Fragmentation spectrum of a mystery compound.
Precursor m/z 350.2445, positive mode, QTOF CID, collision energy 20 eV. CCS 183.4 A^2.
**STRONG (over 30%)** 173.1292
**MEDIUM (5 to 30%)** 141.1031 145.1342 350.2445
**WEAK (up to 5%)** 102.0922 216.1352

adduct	[M+H]+
neutral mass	349.2365
precursor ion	C19H32N3O3+
formula	C19H31N3O3
rdbe	6
smiles	COCCN1CCCN(C(=O)NC2CC3CC2C2CCCC32)CC1=O
